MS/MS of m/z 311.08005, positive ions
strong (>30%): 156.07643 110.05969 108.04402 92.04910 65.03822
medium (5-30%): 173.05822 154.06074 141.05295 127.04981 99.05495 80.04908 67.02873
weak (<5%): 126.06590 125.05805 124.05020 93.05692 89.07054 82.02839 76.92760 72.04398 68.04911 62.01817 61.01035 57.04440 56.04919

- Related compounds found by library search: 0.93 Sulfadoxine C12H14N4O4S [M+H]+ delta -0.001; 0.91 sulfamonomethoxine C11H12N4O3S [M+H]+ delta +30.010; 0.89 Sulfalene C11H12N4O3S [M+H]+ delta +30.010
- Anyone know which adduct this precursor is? [M+H]+
- Give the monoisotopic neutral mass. 310.0736
- Candidate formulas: C13H15FN4S2 (+1.8 ppm), C12H14N4O4S (-2.6 ppm), C12H20ClO5P (-2.9 ppm), C10H8F2N8O2 (-3.4 ppm), C7H17F2N2O7P (-4.4 ppm); 34 CHNOPSFCl formulas within 5 ppm
- Neutral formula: C12H14N4O4S
- Fragment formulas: 156.07643 C6H10N3O2+; 154.06074 C6H8N3O2+; 141.05295 C5H7N3O2+; 127.04981 C5H7N2O2+; 126.06590 C5H8N3O+; 124.05020 C5H6N3O+; 99.05495 C4H7N2O+; 92.04910 C6H6N+
- Assigned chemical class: Benzenesulfonamides
- Identify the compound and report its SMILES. COc1cc(NS(=O)(=O)c2ccc(N)cc2)nc(OC)n1
- What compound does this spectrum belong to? sulfadimethoxine
- Which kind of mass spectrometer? Orbitrap ID-X
- Collision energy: 60% (normalized)
